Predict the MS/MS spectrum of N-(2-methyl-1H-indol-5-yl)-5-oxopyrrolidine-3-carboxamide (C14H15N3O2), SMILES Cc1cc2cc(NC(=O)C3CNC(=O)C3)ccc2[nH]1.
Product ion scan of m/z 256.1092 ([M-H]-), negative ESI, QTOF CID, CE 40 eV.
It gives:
```text
145.077 (100) <C9H9N2->
144.070 (63) <C9H8N2->
130.054 (51) <C8H6N2->
171.056 (36) <C10H7N2O->
199.087 (24) <C12H11N2O->
157.076 (12) <C10H9N2->
98.025 (9) <C4H4NO2->
227.081 (8) <C13H11N2O2->
```
Collision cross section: 162.2
